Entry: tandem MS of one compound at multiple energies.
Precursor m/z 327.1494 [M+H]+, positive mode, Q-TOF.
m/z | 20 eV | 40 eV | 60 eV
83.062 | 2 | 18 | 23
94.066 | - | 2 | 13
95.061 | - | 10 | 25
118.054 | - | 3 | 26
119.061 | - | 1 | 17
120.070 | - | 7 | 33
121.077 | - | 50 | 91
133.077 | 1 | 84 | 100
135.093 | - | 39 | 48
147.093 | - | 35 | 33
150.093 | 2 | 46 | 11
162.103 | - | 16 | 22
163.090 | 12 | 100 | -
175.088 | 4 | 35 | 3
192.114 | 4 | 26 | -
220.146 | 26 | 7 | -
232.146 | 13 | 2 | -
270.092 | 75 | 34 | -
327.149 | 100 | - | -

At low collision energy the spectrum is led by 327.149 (C14H23N4O3S+); at high energy, 133.077 (C8H9N2+) takes over.
Determine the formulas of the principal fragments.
270.092 C11H16N3O3S+; 232.146 C13H18N3O+; 220.146 C12H18N3O+; 192.114 C10H14N3O+; 175.088 C10H11N2O+; 163.090 C6H15N2OS+; 162.103 C9H12N3+; 150.093 C9H12NO+
Deduce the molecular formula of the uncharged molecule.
C14H22N4O3S
Putative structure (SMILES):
Cn1ccnc1C1C(CNS(C)(=O)=O)CCC(=O)N1C1CC1
